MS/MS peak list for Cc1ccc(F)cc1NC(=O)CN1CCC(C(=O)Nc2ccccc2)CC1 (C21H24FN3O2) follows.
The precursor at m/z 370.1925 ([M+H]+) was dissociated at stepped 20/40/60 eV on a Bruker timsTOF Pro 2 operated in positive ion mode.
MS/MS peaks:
84.081 <11> "C5H10N+"
94.065 <6> "C6H8N+"
96.081 <18> "C6H10N+"
106.066 <27> "C7H8N+"
112.076 <10> "C6H10NO+"
124.076 <85> "C7H10NO+"
138.072 <7> "C8H9FN+"
152.071 <29> "C8H10NO2+"
174.092 <23>
217.134 <80> "C13H17N2O+"
277.135 <5> "C15H18FN2O2+"
370.193 <100> "C21H25FN3O2+"
CCS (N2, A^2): 198.2
